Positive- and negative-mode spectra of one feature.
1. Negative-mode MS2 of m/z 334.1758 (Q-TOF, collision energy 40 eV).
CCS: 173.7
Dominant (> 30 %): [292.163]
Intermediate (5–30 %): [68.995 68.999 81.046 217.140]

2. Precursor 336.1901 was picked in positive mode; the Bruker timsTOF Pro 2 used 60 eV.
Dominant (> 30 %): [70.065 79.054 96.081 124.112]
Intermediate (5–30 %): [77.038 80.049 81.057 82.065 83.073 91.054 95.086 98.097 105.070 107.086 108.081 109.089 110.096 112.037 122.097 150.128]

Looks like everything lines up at 335.1831 from 334.1758 as [M-H]-, 335.1828 from 336.1901 as [M+H]+ neutral.
Formula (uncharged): C15H24F3N3O2
Major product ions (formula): from the [M-H]- precursor, 292.163 C13H21F3N3O-, 81.046 C4H5N2-, 68.995 CF3-
Translate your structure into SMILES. CC(=O)N1CCCC1C1CCCN1C(C)C(=O)NCC(F)(F)F
